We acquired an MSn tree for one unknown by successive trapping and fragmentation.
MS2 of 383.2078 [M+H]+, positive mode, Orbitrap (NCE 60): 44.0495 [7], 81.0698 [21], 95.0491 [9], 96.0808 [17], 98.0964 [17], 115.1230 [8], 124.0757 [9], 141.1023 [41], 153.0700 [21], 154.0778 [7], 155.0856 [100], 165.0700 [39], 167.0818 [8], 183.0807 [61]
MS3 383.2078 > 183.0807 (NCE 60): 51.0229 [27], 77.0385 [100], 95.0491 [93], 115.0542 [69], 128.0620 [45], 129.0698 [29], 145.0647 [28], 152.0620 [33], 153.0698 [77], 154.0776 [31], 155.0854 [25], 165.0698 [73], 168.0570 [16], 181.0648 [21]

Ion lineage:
C21H27N4O3+ -(C8H16N4O2)-> C13H11O+
Question: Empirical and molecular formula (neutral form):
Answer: C21H26N4O3
Question: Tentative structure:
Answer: NC(=O)NCC1CCCN(C(=O)NCc2ccccc2Oc2ccccc2)C1
